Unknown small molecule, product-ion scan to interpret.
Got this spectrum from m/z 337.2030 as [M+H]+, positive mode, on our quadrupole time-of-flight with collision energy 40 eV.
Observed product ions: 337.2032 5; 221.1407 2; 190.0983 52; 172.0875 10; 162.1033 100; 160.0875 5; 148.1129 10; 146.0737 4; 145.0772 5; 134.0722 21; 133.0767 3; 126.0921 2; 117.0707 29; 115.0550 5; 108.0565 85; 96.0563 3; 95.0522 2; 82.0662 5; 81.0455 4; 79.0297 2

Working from [M+H]+: M = 337.2030 - 1.0073 = 336.1957 Da.
formula_candidates=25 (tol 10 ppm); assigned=C20H24N4O; error=+2.1 ppm; rdbe=11
How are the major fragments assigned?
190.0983 C10H12N3O+, loss of C10H13N
162.1033 C9H12N3+, loss of C11H13NO
134.0722 C7H8N3+, loss of C13H17NO
117.0707 C9H9+, loss of C11H16N4O
108.0565 C5H6N3+, loss of C15H19NO
Solution: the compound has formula C20H24N4O and SMILES CN(C(=O)C1CCN(c2cnccn2)CC1)C1Cc2ccccc2C1.
